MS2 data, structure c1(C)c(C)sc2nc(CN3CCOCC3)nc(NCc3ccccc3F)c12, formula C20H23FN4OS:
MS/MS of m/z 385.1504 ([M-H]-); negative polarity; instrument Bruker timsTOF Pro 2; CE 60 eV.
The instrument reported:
95.031:100[C6H4F-] 75.025:82 176.027:13 149.017:6 176.036:5 290.076:5[C17H12N3S-] 136.022:5 278.078:5
